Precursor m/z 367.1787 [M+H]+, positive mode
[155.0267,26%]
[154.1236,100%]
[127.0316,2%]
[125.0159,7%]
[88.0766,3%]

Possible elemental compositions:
C19H27ClN2O3 (+1.1 ppm), C17H23FN4O4 (+3.0 ppm), C17H32ClO4P (-3.4 ppm), C17H31FO3S2 (+4.3 ppm), C12H26N6O5S (+7.9 ppm); 66 CHNOPSFCl formulas within 10 ppm
What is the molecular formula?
C19H27ClN2O3
Main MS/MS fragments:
155.0267 C8H8ClO+, 154.1236 C9H16NO+, 125.0159 C7H6Cl+
Structure, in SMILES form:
COc1cccc(Cl)c1CNC(=O)CC1(N2CCOCC2)CCCC1
Instrument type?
Bruker timsTOF Pro 2
Collision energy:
40 eV
Collision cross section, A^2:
187.0
